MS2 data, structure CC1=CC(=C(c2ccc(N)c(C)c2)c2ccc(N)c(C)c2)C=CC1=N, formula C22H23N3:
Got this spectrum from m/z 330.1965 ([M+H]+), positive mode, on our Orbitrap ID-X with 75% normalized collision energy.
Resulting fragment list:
strong (>30%): 208.0993 [C14H12N2+] 223.1228 [C15H15N2+] 300.1491 [C20H18N3+]
medium (5-30%): 120.0805 [C8H10N+] 181.0885 [C13H11N+] 206.0964 [C15H12N+] 207.1044 [C15H13N+] 209.1069 [C14H13N2+] 222.1150 [C15H14N2+] 283.1227 [C20H15N2+] 299.1535 [C21H19N2+] 313.1690 [C22H21N2+] 314.1648 [C21H20N3+] 330.1959 [C22H24N3+]
weak (<5%): 297.1383 [C21H17N2+] 298.1461 [C21H18N2+]
